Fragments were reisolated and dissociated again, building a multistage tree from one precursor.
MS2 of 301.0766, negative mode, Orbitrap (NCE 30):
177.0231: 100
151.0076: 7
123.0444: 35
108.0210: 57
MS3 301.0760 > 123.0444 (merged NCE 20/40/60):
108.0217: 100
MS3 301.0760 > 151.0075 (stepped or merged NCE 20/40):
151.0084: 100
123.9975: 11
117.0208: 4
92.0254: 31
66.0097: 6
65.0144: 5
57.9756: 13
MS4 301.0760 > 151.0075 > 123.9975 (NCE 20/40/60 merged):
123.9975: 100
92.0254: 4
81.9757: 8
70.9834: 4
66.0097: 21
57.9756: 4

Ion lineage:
C14H13N4O2S- -(C7H6N4S)-> C7H7O2-
C14H13N4O2S- -(C9H10O2)-> C5H3N4S- -(CHN)-> C4H2N3S-
Adduct: [M-H]-
Formula: C14H14N4O2S
Smiles: COc1ccc(OCCSc2ncnc3nc[nH]c23)cc1
